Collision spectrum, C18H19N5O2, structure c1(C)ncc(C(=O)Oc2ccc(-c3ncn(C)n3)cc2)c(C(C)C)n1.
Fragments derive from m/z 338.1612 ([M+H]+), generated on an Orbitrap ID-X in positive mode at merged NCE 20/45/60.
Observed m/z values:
"mass","RA","ion"
"338.161","100","C18H20N5O2+"
"176.082","41","C9H10N3O+"
"163.087","55","C9H11N2O+"
"158.071","6","C9H8N3+"
"149.071","3","C8H9N2O+"
"145.076","15","C9H9N2+"
"140.071","5",""
"135.092","10","C8H11N2+"
"122.060","19",""
"121.076","25","C7H9N2+"
"120.044","5",""
"118.065","6","C8H8N+"
"108.068","8",""
"95.049","7","C6H7O+"
"94.065","22",""
"67.054","22","C5H7+"
